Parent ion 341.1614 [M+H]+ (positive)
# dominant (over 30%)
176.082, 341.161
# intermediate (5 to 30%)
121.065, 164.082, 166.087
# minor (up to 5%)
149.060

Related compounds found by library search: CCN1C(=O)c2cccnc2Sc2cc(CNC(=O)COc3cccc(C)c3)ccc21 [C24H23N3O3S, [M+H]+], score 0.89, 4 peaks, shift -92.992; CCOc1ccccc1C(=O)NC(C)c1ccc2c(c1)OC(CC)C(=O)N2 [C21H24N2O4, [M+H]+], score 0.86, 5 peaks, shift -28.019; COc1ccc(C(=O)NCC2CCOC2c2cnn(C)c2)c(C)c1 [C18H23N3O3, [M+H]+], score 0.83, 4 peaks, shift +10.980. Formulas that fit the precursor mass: C13H23F3N4OS (-1.0 ppm), C18H20N4O3 (+1.7 ppm), C17H25ClN2O3 (-3.7 ppm), C13H26FN2O5P (-6.5 ppm); 49 CHNOPSFCl formulas within 10 ppm. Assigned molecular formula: C18H20N4O3. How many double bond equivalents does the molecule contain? 11. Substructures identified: amide; methoxy; benzene ring; pyrazole; pyrimidine. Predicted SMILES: c1ccc(CC(=O)NCc2c(C)nc3cc(=O)[nH]n3c2C)c(OC)c1. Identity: N-({5,7-dimethyl-2-oxo-1H,2H-pyrazolo[1,5-a]pyrimidin-6-yl}methyl)-2-(2-methoxyphenyl)acetamide. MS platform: Bruker timsTOF Pro 2. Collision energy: 20 eV. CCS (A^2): 177.3.
